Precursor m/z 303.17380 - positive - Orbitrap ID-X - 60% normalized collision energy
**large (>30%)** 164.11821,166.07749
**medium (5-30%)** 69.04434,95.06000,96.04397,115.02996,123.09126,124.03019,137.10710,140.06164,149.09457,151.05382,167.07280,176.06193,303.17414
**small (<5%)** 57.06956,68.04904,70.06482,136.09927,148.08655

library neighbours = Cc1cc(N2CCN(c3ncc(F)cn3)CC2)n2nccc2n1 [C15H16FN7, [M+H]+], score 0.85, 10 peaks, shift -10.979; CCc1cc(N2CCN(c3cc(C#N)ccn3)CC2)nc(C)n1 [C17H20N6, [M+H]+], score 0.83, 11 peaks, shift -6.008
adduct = [M+H]+
formula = C15H19FN6
precursor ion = C15H20FN6+
fragments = 167.07280 C7H8FN4+; 166.07749 C8H9FN3+; 164.11821 C9H14N3+; 115.02996 C7H3N2+; 70.06482 C4H8N+
rdbe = 9
smiles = CC(C)c1nccc(N2CCN(c3ncc(F)cn3)CC2)n1
